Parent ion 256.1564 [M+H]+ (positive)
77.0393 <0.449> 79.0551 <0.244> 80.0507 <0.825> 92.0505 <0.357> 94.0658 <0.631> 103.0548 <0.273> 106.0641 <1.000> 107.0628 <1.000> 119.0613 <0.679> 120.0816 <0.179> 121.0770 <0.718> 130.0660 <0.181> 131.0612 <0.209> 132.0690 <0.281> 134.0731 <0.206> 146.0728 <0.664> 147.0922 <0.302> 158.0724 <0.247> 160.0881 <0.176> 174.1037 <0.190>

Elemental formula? C14H17N5. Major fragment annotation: 107.0628 C6H7N2+; 106.0641 C7H8N+; 80.0507 C5H6N+. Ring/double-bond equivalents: 9. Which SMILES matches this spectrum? Cc1cnn(C2CN(c3ncnc4c3CCC4)C2)c1. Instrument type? Bruker timsTOF Pro 2. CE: 60 eV. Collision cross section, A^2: 162.5.
